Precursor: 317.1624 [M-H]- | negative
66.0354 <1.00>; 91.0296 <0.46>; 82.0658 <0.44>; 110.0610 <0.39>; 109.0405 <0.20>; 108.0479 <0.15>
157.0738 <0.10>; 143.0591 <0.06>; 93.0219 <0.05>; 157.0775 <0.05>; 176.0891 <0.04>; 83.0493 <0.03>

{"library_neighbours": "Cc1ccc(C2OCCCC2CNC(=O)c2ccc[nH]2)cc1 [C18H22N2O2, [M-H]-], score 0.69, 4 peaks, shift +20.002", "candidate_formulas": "C11H25F3N4OS (-1.4 ppm), C16H22N4O3 (+1.5 ppm), C14H19FN8 (-6.3 ppm), C16H25ClF2N2 (+7.1 ppm); 24 CHNOPSFCl formulas within 10 ppm", "formula": "C16H22N4O3", "fragments": "110.0610 C6H8NO-; 109.0405 C5H5N2O-; 91.0296 C5H3N2-; 82.0658 C5H8N-; 66.0354 C4H4N-", "rdbe": "8", "smiles": "CC(C)c1noc(C(NC(=O)c2ccc[nH]2)C2CCOCC2)n1", "instrument": "Bruker timsTOF Pro 2", "collision_energy": "60 eV", "ccs": "185.9"}
